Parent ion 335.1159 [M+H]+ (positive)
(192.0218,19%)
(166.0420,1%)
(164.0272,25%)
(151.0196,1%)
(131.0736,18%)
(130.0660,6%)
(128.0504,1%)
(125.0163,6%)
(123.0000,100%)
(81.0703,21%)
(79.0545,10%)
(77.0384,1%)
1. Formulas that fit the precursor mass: C17H19ClN2O3 (+0.6 ppm), C15H18N4O3S (-4.0 ppm), C16H24Cl2O3 (-4.9 ppm); 79 CHNOPSFCl formulas within 10 ppm
2. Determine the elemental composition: C17H19ClN2O3
3. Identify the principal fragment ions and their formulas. 192.0218 C10H7ClNO+, 164.0272 C9H7ClN+, 81.0703 C6H9+
4. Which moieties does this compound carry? carboxylic acid, amide, benzene ring, indole, aryl chloride
5. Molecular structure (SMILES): Cn1c(C(=O)NC2CCC(C(=O)O)CC2)c(Cl)c2ccccc21
6. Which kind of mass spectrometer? Bruker timsTOF Pro 2
7. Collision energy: 60 eV
8. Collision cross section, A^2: 180.0
